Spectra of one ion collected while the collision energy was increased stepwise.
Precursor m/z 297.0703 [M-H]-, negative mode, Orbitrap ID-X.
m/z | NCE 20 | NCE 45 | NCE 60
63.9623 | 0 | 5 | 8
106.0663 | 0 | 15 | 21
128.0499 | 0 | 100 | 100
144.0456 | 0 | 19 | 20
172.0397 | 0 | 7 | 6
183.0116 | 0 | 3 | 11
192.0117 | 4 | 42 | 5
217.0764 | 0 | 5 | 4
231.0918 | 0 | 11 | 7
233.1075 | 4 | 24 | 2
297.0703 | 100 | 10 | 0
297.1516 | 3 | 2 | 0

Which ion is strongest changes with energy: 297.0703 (C16H13N2O2S-) at the low end, 128.0499 (C9H6N-) at the high end.
1. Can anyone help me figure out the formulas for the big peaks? 192.0117 C9H6NO2S-; 128.0499 C9H6N-; 106.0663 C7H8N-
2. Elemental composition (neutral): C16H14N2O2S
3. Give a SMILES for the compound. Cc1ccccc1NS(=O)(=O)c1cccc2ncccc12
